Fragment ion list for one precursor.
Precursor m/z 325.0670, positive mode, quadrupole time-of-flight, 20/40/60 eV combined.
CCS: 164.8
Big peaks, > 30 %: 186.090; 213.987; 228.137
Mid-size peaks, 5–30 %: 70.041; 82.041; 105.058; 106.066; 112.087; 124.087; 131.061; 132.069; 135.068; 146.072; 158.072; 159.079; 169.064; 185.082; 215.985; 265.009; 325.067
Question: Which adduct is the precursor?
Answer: [M+H]+
Question: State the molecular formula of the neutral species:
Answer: C13H17BrN4O
Question: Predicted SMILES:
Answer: CC(C)n1ncnc1CNc1cc(CO)ccc1Br
